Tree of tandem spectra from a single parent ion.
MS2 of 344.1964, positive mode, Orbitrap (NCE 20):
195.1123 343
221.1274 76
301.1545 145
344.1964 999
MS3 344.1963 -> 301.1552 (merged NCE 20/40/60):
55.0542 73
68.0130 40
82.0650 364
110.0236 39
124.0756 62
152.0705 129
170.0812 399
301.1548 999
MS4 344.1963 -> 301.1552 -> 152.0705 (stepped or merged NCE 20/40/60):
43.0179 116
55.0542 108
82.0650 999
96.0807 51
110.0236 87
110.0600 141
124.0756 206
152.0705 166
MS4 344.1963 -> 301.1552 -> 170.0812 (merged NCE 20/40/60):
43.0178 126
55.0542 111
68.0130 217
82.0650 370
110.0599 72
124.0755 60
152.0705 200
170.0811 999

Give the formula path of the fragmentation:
C19H26N3O3+ -(C2H5N)-> C17H21N2O3+ -(C9H11NO)-> C8H10NO2+
Question: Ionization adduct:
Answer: [M+H]+
Question: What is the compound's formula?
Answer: C19H25N3O3
Question: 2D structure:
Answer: COc1ccccc1N1CCN(C(=O)c2nc(C(C)C)oc2C)CC1
Question: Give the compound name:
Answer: 1-(2-METHOXYPHENYL)-4-[5-METHYL-2-(PROPAN-2-YL)-1,3-OXAZOLE-4-CARBONYL]PIPERAZINE
